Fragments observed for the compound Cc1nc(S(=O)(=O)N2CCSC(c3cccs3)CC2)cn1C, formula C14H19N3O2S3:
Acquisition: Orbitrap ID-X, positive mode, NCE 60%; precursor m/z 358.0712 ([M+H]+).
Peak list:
[42.0337,31]; [44.9792,12]; [54.0336,3]; [59.9900,5]; [61.0104,4]; [74.0056,4]; [79.0539,19]; [88.0212,27]; [95.0601,16]; [109.0758,7]; [111.0551,3]; [115.0323,4]; [123.0261,100]; [124.0868,4]; [128.0401,5]; [129.0479,3]; [144.0351,26]; [159.0222,4]; [177.0329,71]; [188.0490,4].
